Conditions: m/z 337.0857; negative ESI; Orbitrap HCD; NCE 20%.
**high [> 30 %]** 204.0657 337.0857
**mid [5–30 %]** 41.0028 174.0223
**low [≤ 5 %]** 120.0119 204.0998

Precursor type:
[M-H]-
Composition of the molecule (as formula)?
C15H18N2O5S
Compound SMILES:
C1(S(=O)(=O)N2CC(C(=O)Nc3ccc(C(=O)OC)cc3)C2)CC1
